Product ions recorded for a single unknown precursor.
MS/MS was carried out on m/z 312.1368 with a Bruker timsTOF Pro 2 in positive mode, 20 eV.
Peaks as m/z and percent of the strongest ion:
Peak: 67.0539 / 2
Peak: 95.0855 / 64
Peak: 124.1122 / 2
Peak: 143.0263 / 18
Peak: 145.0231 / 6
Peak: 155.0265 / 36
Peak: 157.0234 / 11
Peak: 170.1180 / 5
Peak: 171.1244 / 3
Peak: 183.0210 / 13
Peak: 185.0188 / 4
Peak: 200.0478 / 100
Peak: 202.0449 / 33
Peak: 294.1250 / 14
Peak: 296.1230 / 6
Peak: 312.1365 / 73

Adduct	[M+H]+
Formula	C16H22ClNO3
Smiles	Cc1c(Cl)cccc1OCC(=O)NC1CCC(CO)CC1
